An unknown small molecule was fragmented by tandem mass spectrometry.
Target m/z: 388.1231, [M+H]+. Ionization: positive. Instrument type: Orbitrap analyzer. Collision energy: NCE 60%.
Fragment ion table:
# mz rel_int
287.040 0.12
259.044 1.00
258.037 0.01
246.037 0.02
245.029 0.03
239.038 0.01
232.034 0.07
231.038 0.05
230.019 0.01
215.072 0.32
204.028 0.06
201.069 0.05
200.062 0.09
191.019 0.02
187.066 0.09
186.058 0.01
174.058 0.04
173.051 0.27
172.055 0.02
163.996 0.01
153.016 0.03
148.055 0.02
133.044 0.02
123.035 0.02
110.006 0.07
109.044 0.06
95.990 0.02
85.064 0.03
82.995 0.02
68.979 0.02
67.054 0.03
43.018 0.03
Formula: C18H18FN5O2S
Smiles: O=C(CSc1nnc2ccc(-c3ccc(F)cc3)nn12)NCC1CCCO1
Name: 2-{[6-(4-fluorophenyl)-[1,2,4]triazolo[4,3-b]pyridazin-3-yl]sulfanyl}-N-[(oxolan-2-yl)methyl]acetamide
